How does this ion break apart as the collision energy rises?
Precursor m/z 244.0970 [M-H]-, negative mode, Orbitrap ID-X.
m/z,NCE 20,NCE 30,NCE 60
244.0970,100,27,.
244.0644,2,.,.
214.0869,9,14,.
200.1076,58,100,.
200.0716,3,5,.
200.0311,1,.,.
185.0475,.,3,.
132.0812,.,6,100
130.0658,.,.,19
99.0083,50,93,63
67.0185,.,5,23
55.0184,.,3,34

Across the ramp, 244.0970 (C14H14NO3-) is the base peak at the low end and 132.0812 (C9H10N-) at the high end.
Product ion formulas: 214.0869 C13H12NO2-, 200.1076 C13H14NO-, 132.0812 C9H10N-, 130.0658 C9H8N-, 99.0083 C4H3O3-, 67.0185 C4H3O-, 55.0184 C3H3O-
Identify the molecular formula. C14H15NO3
Give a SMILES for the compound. O=C(O)C1CC(=O)N(c2ccc3c(c2)CCC3)C1
